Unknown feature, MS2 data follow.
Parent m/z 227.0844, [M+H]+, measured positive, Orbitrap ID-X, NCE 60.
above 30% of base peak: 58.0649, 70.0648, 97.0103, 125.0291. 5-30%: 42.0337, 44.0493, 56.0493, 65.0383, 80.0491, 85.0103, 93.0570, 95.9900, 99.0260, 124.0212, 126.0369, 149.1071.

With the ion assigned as [M+H]+, the free molecule has mass 227.0844 - 1.0073 = 226.0771.
Formula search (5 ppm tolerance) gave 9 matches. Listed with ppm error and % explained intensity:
C5H15ClN6S +1.7 ppm, 58%
C10H14N2O2S -2.1 ppm, 100%
C7H12F2N2O4 +2.7 ppm, 51%
C8H8F2N6 -3.2 ppm, 66%
C18H10 -5.0 ppm, 2%
m/z 125.0291 unexplained by C8H8F2N6; explained by C10H14N2O2S as C6H7NS+.
Assigned: C10H14N2O2S; ppm error -2.1; rings + double bonds 5.
Subformula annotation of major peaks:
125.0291 C6H7NS+, loss of C4H8NO2
124.0212 C6H6NS+, loss of C4H9NO2
85.0103 C4H5S+, loss of C6H10N2O2
80.0491 C5H6N+, loss of C5H9NO2S
70.0648 C4H8N+, loss of C6H7NO2S
58.0649 C3H8N+, loss of C7H7NO2S
56.0493 C3H6N+, loss of C7H9NO2S
44.0493 C2H6N+, loss of C8H9NO2S
42.0337 C2H4N+, loss of C8H11NO2S
Structure: CN1CCN(c2ccc(C(=O)O)s2)CC1 (C10H14N2O2S).
